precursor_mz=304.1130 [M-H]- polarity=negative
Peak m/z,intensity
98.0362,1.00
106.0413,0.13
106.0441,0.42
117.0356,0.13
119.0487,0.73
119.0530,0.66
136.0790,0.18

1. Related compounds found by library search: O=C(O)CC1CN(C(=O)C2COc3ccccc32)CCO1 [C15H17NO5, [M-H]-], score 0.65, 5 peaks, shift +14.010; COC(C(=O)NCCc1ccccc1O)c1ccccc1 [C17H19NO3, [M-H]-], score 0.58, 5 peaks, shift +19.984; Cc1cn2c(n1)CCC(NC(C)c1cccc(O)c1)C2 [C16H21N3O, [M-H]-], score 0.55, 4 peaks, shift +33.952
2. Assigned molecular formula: C15H19N3O2S
3. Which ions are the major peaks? 119.0487 C8H7O-, 117.0356 C8H5O-
4. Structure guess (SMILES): C(=O)(NCCc1ccc(O)cc1)NCc1ncc(CC)s1
5. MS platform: Bruker timsTOF Pro 2
6. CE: 60 eV
7. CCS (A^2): 168.5
